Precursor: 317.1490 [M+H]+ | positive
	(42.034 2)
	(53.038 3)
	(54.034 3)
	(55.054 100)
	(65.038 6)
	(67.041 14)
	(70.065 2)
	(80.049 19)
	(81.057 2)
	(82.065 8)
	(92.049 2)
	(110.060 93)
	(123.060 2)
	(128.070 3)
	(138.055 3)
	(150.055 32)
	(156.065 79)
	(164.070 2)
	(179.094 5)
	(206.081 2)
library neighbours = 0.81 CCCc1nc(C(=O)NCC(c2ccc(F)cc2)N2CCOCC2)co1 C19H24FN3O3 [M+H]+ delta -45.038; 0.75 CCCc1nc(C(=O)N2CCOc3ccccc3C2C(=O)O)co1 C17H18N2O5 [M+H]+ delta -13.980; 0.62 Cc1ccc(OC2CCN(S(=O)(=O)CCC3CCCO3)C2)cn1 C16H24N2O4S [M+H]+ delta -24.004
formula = C17H20N2O4
fragments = 150.055 C8H8NO2+; 110.060 C6H8NO+; 82.065 C5H8N+; 80.049 C5H6N+; 67.041 C4H5N+
smiles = CCCc1nc(C(=O)N2CC(C)Oc3ccc(OC)cc32)co1
name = 6-methoxy-2-methyl-4-(2-propyl-1,3-oxazole-4-carbonyl)-3,4-dihydro-2H-1,4-benzoxazine
instrument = Orbitrap ID-X
collision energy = NCE 60
